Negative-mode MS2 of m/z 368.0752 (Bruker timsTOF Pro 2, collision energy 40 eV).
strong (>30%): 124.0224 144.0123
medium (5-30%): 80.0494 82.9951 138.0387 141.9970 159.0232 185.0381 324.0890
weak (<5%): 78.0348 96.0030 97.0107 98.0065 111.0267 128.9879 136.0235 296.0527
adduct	[M-H]-
neutral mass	369.0817
candidate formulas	C17H14F3NO5 (+0.2 ppm), C15H19N3O4S2 (+2.1 ppm), C10H15Cl2F2N9 (+7.9 ppm); 133 CHNOPSFCl formulas within 10 ppm
formula	C15H19N3O4S2
fragments	185.0381 C7H9N2O2S-; 159.0232 C5H7N2O2S-; 144.0123 C5H6NO2S-; 141.9970 C5H4NO2S-; 138.0387 C7H8NS-; 124.0224 C6H6NS-; 82.9951 C4H3S-; 80.0494 C5H6N-
smiles	Cn1cc(S(=O)(=O)N2CCN(Cc3cccs3)CC2)cc1C(=O)O
